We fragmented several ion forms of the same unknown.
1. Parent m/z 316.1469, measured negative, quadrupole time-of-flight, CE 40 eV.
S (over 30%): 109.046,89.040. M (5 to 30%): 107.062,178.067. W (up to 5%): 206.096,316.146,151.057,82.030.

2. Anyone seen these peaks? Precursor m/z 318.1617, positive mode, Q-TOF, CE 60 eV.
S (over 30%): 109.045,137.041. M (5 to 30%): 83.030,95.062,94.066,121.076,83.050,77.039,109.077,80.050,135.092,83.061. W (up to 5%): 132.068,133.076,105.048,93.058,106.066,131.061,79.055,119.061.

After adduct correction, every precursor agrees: 317.1542 from 316.1469 as [M-H]-, 317.1544 from 318.1617 as [M+H]+.
1. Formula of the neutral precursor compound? C17H20FN3O2
2. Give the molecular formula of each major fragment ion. from the [M-H]- precursor, 178.067 C10H9FNO-; 109.046 C7H6F-; 107.062 C6H7N2-
3. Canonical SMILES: Cc1ccc(C(=O)NC2CCOC(c3cnn(C)c3)C2)cc1F
4. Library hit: 3-fluoro-4-methyl-N-[2-(1-methyl-1H-pyrazol-4-yl)oxan-4-yl]benzamide
